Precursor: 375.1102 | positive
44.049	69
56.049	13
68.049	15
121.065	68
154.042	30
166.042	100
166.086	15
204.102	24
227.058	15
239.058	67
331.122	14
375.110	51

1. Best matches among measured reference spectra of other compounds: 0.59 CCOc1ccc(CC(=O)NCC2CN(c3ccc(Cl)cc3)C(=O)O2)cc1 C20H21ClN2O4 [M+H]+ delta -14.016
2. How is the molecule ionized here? [M+H]+
3. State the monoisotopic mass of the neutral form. 374.1033
4. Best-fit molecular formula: C19H19ClN2O4
5. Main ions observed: 166.042 C9H9ClN+; 121.065 C8H9O+; 44.049 C2H6N+
6. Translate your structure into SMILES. Cc1ccccc1OCC(=O)NCC1CN(c2cccc(Cl)c2)C(=O)O1
7. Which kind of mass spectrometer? Orbitrap ID-X
8. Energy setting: NCE 20
